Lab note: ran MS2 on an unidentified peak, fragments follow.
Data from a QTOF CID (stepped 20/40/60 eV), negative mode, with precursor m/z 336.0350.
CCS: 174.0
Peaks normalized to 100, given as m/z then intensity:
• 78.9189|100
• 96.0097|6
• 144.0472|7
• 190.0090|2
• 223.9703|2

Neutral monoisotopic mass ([M-H]-): 336.0350 + 1.0073 = 337.0423 Da
The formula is C14H16BrN3O2 (-0.9 ppm, RDBE 8).
Consistent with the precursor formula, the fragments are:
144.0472 C9H6NO-, loss of C5H9BrN2O
78.9189 Br-, loss of C14H15N3O2; bromide
Assigned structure Cc1cc(CNC(=O)NCc2cccc(C)c2Br)on1; molecular formula C14H16BrN3O2.
